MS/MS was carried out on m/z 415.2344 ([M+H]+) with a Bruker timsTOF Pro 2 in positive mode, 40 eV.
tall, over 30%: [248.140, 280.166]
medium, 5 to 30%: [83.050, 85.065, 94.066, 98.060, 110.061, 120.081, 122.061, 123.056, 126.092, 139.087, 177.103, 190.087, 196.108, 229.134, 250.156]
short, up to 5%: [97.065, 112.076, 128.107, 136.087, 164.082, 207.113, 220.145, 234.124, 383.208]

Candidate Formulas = C19H39FO4S2 (-0.6 ppm), C22H30N4O4 (+1.0 ppm), C17H36ClFN4O2S (+9.6 ppm); 83 CHNOPSFCl formulas within 10 ppm
Formula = C22H30N4O4
Fragments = 280.166 C14H22N3O3+, 248.140 C13H18N3O2+, 120.081 C8H10N+
Groups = amide, methoxy, tertiary amine, benzene ring, piperidine
Smiles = COC1(c2nc(C3CCOCC3)no2)CCN(CC(=O)N(C)c2ccccc2)CC1
